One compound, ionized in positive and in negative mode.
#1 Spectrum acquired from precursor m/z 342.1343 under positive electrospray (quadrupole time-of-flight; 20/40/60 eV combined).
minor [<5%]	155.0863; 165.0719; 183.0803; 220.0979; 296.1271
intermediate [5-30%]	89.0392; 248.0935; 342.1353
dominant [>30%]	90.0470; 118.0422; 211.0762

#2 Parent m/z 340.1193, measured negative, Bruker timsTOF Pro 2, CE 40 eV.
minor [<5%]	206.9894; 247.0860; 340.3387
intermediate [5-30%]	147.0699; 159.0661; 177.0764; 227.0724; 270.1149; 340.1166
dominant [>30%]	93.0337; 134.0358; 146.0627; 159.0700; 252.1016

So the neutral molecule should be 341.1270 from 342.1343 as [M+H]+; 341.1266 from 340.1193 as [M-H]-.
1. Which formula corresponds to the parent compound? C19H19NO5
2. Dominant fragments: from the [M+H]+ precursor, 248.0935 C13H14NO4+, 211.0762 C14H11O2+, 118.0422 C8H6O+, 90.0470 C7H6+, 89.0392 C7H5+
3. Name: 4-[4-(phenoxymethyl)benzoyl]morpholine-2-carboxylic acid
4. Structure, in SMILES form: O=C(O)C1CN(C(=O)c2ccc(COc3ccccc3)cc2)CCO1
